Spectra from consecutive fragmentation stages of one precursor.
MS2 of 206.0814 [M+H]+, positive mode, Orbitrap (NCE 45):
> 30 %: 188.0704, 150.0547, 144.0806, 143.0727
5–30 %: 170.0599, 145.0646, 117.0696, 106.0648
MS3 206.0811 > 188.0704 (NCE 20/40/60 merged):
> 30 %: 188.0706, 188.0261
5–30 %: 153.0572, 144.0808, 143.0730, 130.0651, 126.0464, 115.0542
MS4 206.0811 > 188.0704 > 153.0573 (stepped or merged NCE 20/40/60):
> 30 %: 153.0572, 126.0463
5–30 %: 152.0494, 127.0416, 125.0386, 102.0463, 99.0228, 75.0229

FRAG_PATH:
C11H12NO3+ -(H2O)-> C11H10NO2+ -(H3O2)-> C11H7N+
1. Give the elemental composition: C11H11NO3
2. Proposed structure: O=C1CCCc2cc(C(=O)O)ccc2N1
